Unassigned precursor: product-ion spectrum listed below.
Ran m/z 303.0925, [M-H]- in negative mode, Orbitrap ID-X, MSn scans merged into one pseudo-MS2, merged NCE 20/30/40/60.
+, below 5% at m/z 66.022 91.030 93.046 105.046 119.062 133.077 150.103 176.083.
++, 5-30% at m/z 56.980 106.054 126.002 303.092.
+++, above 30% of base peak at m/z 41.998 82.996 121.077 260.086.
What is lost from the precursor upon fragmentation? CHNO (isocyanic acid) to 260.086
Provide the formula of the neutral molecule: C14H16N4O2S
Write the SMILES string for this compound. NC(=O)c1ccc(C(=O)N2CCC(c3ncc[nH]3)CC2)s1
Name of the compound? 5-[4-(1H-imidazol-2-yl)piperidine-1-carbonyl]thiophene-2-carboxamide
